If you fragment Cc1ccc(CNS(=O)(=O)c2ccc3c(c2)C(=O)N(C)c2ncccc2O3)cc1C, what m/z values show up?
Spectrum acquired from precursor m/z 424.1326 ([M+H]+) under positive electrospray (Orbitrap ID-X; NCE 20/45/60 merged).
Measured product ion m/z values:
91.0538 <10>[C7H7+] 119.0852 <100>[C9H11+] 197.0471 <5>[C12H7NO2+] 197.0706 <17>[C12H9N2O+] 198.0785 <5> 225.0658 <62>[C13H9N2O2+] 226.0734 <5>[C13H10N2O2+] 243.0765 <18> 259.0172 <5>[C12H7N2O3S+] 276.0202 <7>[C12H8N2O4S+] 289.0280 <17>[C13H9N2O4S+] 291.0316 <9> 306.0544 <9>[C13H12N3O4S+] 307.0380 <5> 318.0544 <37>[C14H12N3O4S+] 424.1325 <64>[C22H22N3O4S+]
